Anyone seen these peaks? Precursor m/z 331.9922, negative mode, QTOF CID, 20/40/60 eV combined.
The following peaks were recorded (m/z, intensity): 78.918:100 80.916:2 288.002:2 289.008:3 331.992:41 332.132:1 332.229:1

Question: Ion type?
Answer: [M-H]-
Question: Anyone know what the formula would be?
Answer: C15H12BrNO3
Question: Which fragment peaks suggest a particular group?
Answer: 78.918 = bromide
Question: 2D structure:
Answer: O=C(O)c1cccc(CNC(=O)c2ccccc2Br)c1
